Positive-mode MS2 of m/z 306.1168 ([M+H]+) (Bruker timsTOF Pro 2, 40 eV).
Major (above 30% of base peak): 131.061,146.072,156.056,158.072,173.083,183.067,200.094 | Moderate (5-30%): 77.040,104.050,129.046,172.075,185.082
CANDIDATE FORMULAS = C14H13F2N5O (+2.3 ppm), C14H16FN5S (-5.0 ppm), C15H22Cl2FN (-5.9 ppm), C10H19ClF3N3O2 (-7.4 ppm), C13H23NO3S2 (-7.9 ppm); 38 CHNOPSFCl formulas within 10 ppm
FORMULA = C14H13F2N5O
PRECURSOR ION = C14H14F2N5O+
FRAGMENTS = 158.072 C9H8N3+, 146.072 C8H8N3+, 131.061 C5H8FN2O+
SMILES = FC(F)CCc1nc(Cc2nncn2-c2ccccc2)no1
